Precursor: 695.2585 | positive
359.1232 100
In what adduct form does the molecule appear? [2M+Na]+
Best-fit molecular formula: C17H16N6O2
Which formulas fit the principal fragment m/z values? 359.1232 C17H16N6NaO2+
MS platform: Bruker timsTOF Pro 2
Collision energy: 40 eV
Collision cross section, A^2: 249.8
